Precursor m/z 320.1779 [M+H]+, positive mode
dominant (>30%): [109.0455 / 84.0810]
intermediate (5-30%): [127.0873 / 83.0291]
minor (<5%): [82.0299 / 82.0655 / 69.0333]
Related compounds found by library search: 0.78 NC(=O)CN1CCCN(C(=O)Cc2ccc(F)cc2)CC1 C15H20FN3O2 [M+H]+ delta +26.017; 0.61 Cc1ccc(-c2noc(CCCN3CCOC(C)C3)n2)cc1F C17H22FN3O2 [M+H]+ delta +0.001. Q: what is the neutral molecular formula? C17H22FN3O2. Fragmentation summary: 127.0873 C6H11N2O+, 109.0455 C7H6F+, 84.0810 C5H10N+. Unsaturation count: 8. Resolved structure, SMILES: O=C(NCc1cccc(F)c1)NC1CCN(C(=O)C2CC2)CC1. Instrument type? Bruker timsTOF Pro 2. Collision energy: 60 eV.
